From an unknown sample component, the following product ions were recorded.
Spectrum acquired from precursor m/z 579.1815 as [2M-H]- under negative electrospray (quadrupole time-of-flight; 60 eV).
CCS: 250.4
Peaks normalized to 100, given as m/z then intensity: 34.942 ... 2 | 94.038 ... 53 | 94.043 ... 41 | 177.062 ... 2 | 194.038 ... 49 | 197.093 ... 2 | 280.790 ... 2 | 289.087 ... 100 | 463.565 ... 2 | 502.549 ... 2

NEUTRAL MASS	290.0934
PRECURSOR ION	C28H29Cl2N8O2-
FRAGMENTS	289.087 C14H14ClN4O-, 194.038 C10H9ClNO-
FORMULA	C14H15ClN4O
SMILES	CC(NC(=O)C1CC1c1cccc(Cl)c1)c1nc[nH]n1
